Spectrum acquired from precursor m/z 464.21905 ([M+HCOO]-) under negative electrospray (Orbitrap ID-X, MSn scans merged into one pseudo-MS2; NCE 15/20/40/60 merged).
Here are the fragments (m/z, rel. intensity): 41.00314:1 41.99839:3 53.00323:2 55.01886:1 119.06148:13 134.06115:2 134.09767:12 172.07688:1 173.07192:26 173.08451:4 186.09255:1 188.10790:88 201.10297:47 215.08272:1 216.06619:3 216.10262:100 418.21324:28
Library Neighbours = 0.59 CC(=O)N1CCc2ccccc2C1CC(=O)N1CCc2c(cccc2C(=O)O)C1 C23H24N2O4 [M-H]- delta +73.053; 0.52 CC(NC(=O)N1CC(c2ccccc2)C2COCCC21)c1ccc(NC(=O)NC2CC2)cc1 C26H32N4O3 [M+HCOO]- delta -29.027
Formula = C25H29N3O3
Diagnostic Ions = 41.99839 = cyanate
Name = 1-(3-CYCLOBUTANEAMIDOPHENYL)-5-OXO-N-[4-(PROPAN-2-YL)PHENYL]PYRROLIDINE-3-CARBOXAMIDE
Smiles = c1cc(C(C)C)ccc1NC(=O)C1CC(=O)N(c2cccc(NC(=O)C3CCC3)c2)C1
